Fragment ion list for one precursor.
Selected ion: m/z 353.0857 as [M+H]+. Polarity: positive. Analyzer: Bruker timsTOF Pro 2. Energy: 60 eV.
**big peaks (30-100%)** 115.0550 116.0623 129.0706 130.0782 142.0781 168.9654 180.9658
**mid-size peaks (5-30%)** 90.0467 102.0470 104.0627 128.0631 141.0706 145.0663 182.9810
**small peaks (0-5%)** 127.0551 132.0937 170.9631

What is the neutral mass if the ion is [M+H]+? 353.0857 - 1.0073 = 352.0784 Da.
Allowing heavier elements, C16H21BrN2O2 fits at -0.6 ppm (RDBE 7).
Diagnostic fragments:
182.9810 C8H8Br+, loss of C8H14N2O2
180.9658 C8H6Br+, loss of C8H16N2O2
168.9654 C7H6Br+, loss of C9H16N2O2
142.0781 C11H10+, loss of C5H12BrN2O2
141.0706 C11H9+, loss of C5H13BrN2O2
132.0937 C10H12+, loss of C6H10BrN2O2
130.0782 C10H10+, loss of C6H12BrN2O2
129.0706 C10H9+, loss of C6H13BrN2O2
In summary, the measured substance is NC1CCN(C(=O)C2(c3cccc(Br)c3)CCOCC2)C1, of composition C16H21BrN2O2.
